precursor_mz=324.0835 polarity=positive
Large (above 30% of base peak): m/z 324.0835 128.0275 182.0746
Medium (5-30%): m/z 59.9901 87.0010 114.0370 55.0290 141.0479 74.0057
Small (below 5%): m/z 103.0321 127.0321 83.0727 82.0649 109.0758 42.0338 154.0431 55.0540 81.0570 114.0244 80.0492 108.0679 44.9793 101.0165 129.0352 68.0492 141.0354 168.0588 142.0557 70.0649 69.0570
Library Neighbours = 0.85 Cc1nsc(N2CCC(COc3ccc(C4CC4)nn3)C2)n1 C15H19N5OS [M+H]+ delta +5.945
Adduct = [M+H]+
Formula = C14H17N3O2S2
Precursor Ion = C14H18N3O2S2+
Fragments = 182.0746 C8H12N3S+, 141.0479 C6H9N2S+, 128.0275 C4H6N3S+, 127.0321 C5H7N2S+, 87.0010 C2H3N2S+
Rdbe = 8
Groups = sulfone; benzene ring; piperidine
Smiles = Cc1nsc(N2CCC(S(=O)(=O)c3ccccc3)CC2)n1
Instrument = Orbitrap ID-X, MSn scans merged into one pseudo-MS2
Collision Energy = merged NCE 20/40/45/60
